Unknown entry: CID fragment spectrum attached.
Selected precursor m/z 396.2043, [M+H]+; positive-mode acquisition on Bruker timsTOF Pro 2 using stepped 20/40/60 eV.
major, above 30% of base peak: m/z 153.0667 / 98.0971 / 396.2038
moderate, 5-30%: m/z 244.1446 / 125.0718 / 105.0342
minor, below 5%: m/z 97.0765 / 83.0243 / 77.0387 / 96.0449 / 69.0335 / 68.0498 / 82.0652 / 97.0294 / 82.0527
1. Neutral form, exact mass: 395.1957
2. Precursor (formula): C21H26N5O3+
3. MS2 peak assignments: 244.1446 C14H18N3O+, 153.0667 C7H9N2O2+, 98.0971 C6H12N+
4. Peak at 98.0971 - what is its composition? C6H12N+
5. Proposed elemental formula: C21H25N5O3
6. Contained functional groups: amide; benzene ring
7. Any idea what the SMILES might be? Cc1noc(CCCC(=O)N2CCCCCC2c2noc(-c3ccccc3)n2)n1
